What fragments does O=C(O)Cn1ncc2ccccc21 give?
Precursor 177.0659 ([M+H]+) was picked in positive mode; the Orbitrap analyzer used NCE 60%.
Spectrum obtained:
# major (30-100%)
95.0490 103.0541 104.0494 131.0604 [C8H7N2+]
# moderate (5-30%)
53.0385 77.0384 [C6H5+] 86.0035 105.0446
